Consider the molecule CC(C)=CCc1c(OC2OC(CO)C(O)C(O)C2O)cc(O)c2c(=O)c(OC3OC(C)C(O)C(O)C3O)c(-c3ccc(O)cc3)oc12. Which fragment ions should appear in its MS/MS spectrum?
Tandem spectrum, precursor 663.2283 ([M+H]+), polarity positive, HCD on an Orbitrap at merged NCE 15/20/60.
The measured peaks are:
57.033 = 3 <C3H5O+>;
71.049 = 14 <C4H7O+>;
85.028 = 14 <C4H5O2+>;
129.054 = 9 <C6H9O3+>;
147.065 = 2 <C6H11O4+>;
299.055 = 100;
355.117 = 76 <C20H19O6+>;
517.170 = 42 <C26H29O11+>
